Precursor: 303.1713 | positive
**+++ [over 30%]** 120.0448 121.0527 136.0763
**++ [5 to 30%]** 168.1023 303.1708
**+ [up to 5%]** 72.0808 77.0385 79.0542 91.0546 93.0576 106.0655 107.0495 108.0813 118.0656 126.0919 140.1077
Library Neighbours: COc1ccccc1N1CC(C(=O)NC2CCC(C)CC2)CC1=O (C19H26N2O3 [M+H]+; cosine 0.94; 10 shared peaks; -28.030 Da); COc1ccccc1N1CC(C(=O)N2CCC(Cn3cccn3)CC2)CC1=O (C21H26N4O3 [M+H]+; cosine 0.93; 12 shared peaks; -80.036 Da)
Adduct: [M+H]+
Candidate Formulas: C16H27ClO3 (-2.8 ppm), C17H22N2O3 (+3.2 ppm), C15H24F2N2S (+4.0 ppm); 22 CHNOPSFCl formulas within 10 ppm
Formula: C17H22N2O3
Fragments: 168.1023 C9H14NO2+, 136.0763 C8H10NO+, 121.0527 C7H7NO+, 120.0448 C7H6NO+, 93.0576 C6H7N+
Diagnostic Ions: 77.0385 = phenyl
Smiles: COc1ccccc1N1CC(C(=O)N(C)C2CC2)CCC1=O
Name: N-cyclopropyl-1-(2-methoxyphenyl)-N-methyl-6-oxopiperidine-3-carboxamide
Instrument: Bruker timsTOF Pro 2
Collision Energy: 20/40/60 eV combined
Ccs: 170.3
